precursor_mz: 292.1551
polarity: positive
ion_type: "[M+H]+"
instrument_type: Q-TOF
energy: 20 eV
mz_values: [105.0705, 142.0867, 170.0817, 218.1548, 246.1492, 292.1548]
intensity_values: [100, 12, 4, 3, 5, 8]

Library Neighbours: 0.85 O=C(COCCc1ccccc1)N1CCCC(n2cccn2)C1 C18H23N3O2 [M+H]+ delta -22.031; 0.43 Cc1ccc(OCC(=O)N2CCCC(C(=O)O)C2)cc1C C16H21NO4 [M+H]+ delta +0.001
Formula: C16H21NO4
Fragments: 246.1492 C15H20NO2+; 218.1548 C14H20NO+; 170.0817 C8H12NO3+; 142.0867 C7H12NO2+; 105.0705 C8H9+
Neutral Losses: CH2O2 (formic acid (or H2O + CO)) to 246.1492
Smiles: O=C(O)C1CCCCN1C(=O)COCCc1ccccc1
